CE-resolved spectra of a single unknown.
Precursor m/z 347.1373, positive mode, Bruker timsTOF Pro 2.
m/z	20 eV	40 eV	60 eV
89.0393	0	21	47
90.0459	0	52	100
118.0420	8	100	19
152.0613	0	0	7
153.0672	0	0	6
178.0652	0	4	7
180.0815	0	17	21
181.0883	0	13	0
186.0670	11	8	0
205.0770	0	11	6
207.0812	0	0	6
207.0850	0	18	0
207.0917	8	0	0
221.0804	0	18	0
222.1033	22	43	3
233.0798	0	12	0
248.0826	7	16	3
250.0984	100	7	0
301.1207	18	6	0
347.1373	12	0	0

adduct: [M+H]+
fragments: 186.0670 C10H8N3O+; 181.0883 C13H11N+; 180.0815 C13H10N+; 90.0459 C7H6+; 89.0393 C7H5+
formula: C17H14N8O
smiles: O=C(Nc1cccc(-n2cnnn2)c1)c1ccc(Cn2cncn2)cc1
